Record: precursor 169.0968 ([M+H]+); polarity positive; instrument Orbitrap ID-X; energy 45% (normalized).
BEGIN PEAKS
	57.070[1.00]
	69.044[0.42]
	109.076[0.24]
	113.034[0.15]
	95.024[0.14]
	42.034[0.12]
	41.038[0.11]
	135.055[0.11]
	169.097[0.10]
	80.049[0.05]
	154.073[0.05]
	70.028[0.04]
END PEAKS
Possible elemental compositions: C8H12N2O2 (-2.1 ppm)
From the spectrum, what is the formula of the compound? C8H12N2O2
Label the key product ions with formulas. 154.073 C7H10N2O2+, 135.055 C7H7N2O+, 113.034 C4H5N2O2+, 109.076 C6H9N2+, 95.024 C4H3N2O+, 69.044 C3H5N2+, 57.070 C4H9+, 41.038 C3H5+
What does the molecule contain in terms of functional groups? carboxylic acid, pyrazole
Write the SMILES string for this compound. CC(C)(C)c1[nH]ncc1C(=O)O
